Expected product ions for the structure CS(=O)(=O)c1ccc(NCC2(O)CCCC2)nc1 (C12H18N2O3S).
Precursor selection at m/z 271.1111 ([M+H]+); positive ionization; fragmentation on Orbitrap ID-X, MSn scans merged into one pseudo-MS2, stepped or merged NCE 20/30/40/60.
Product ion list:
major (over 30%): 81.070 [C6H9+] 94.052 [C5H6N2+] 173.038 [C6H9N2O2S+] 185.038 [C7H9N2O2S+] 253.101 [C12H17N2O2S+] | moderate (5 to 30%): 67.042 [C4H5N+] 78.034 [C5H4N+] 79.054 [C6H7+] 106.052 [C6H6N2+] 271.111 [C12H19N2O3S+] | minor (up to 5%): 51.023 [C4H3+] 53.038 [C4H5+] 79.042 [C5H5N+] 93.045 [C5H5N2+] 105.045 [C6H5N2+] 138.042
